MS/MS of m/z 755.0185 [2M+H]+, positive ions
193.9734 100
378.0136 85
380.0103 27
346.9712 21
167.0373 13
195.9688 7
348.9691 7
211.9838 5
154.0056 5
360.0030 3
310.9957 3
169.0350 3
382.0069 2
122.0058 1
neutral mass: 377.0059
formula: C16H12ClN3O2S2
smiles: CNC(=O)c1ccc(Cl)c(NC(=O)c2csc(-c3cccs3)n2)c1
name: N-[2-chloro-5-(methylcarbamoyl)phenyl]-2-(thiophen-2-yl)-1,3-thiazole-4-carboxamide
instrument: Bruker timsTOF Pro 2
collision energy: 20/40/60 eV combined
ccs: 248.9
